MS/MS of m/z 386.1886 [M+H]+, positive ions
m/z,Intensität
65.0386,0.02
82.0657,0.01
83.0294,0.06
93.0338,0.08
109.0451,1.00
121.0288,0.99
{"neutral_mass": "385.1802", "formula": "C21H24FN3O3", "groups": "amide; tertiary amine; benzene ring; piperidine; aryl fluoride", "smiles": "NC(=O)COc1ccccc1C(=O)NC1CCN(Cc2ccc(F)cc2)CC1", "instrument": "Bruker timsTOF Pro 2", "collision_energy": "60 eV", "ccs": "191.5"}
